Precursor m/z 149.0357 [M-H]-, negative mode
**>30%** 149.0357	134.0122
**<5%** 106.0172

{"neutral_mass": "150.0429", "formula": "C7H6N2O2", "fragments": "134.0122 C6H2N2O2-; 106.0172 C5H2N2O-", "neutral_losses": "CH3 (a methyl radical) to 134.0122", "np_class": "Alkaloids > Nicotinic acid alkaloids", "name": "3-Pyridinecarbonitrile, 1,2-dihydro-4-methoxy-2-oxo-", "smiles": "COc1cc[nH]c(=O)c1C#N", "instrument": "Orbitrap ID-X", "collision_energy": "20% (normalized)"}
